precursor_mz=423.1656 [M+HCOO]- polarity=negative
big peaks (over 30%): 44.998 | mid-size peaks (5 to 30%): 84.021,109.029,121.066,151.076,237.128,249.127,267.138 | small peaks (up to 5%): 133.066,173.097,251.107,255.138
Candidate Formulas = C20H26O7 (-1.2 ppm), C15H23N8O2P (-2.0 ppm), C13H26N6O5S (-3.0 ppm); 44 CHNOPSFCl formulas within 5 ppm
Formula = C20H26O7
Fragments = 267.138 C18H19O2-, 109.029 C6H5O2-, 44.998 CHO2-
Rdbe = 8
Class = Gamma butyrolactones
Name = challenge-201
Smiles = CC1CC2OCC3(O)CCC(O)C(C14CC(c1ccoc1)OC4=O)C23CO
Instrument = Orbitrap ID-X
Collision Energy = NCE 60%
